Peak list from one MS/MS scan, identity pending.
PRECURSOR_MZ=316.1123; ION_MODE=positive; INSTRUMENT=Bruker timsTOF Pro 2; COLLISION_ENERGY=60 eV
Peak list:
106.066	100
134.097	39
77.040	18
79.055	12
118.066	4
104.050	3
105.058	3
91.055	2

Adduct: [M+H]+
Precursor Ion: C16H18N3O2S+
Formula: C16H17N3O2S
Rdbe: 10
Smiles: CCN(CC1=Nc2ccccc2S(=O)(=O)N1)c1ccccc1
